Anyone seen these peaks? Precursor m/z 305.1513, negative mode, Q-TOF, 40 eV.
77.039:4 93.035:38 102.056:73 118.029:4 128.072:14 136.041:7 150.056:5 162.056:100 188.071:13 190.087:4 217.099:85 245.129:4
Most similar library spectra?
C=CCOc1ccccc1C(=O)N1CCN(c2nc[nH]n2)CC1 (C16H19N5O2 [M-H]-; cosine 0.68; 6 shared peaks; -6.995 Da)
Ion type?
[M-H]-
Formulas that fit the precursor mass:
C9H22N8O2S (-0.2 ppm), C16H22N2O4 (+2.0 ppm), C15H25F2O2P (+8.3 ppm), C11H20F2N6O2 (-9.8 ppm); 24 CHNOPSFCl formulas within 10 ppm
Which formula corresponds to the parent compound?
C16H22N2O4
Precursor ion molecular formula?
C16H21N2O4-
Major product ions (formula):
217.099 C12H13N2O2-, 188.071 C11H10NO2-, 162.056 C9H8NO2-, 150.056 C8H8NO2-, 136.041 C7H6NO2-, 128.072 C6H10NO2-, 102.056 C4H8NO2-, 93.035 C6H5O-
Functional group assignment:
carboxylic acid, amide, methoxy, tertiary amine, benzene ring
Predicted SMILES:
c1ccc(OC)c(C(=O)NC2CC(N(CC)CC(=O)O)C2)c1
